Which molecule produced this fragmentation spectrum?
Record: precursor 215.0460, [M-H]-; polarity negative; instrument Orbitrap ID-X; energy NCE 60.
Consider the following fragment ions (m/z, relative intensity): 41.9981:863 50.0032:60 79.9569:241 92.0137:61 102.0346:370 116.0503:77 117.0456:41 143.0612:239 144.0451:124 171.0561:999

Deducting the [M-H]- adduct from the precursor gives 215.0460 + 1.0073 = 216.0533 Da.
At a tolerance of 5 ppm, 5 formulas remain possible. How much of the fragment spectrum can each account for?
C9H10F2N2S 0.0 ppm, 26%
C11H8N2O3 -1.0 ppm, 92%
C6H9ClN6O +3.0 ppm, 32%
m/z 171.0561 is explained by C11H8N2O3 as C10H7N2O-; no subformula of C6H9ClN6O matches it.
Best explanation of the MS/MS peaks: C11H8N2O3 (-1.0 ppm, RDBE 9).
What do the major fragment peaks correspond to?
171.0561 C10H7N2O-, loss of carbon dioxide (CO2)
143.0612 C9H7N2-, loss of C2O3
92.0137 C5H2NO-, loss of C6H5NO2
41.9981 CNO-, loss of C10H7NO2; cyanate
Best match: O=C(O)c1ccc(-c2ccccn2)[nH]c1=O [C11H8N2O3]
